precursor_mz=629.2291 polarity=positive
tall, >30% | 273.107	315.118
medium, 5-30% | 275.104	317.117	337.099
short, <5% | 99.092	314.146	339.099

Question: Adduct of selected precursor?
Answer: [2M+H]+
Question: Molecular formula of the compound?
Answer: C14H19FN2O3S
Question: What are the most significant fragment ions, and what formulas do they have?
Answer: 273.107 C12H18FN2O2S+
Question: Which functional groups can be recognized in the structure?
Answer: amide, sulfonamide, benzene ring, aryl fluoride
Question: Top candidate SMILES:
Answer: CC(=O)N1CCCN(S(=O)(=O)c2cc(F)ccc2C)CC1
Question: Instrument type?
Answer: Bruker timsTOF Pro 2
Question: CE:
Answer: 20/40/60 eV combined
Question: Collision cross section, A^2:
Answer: 236.9
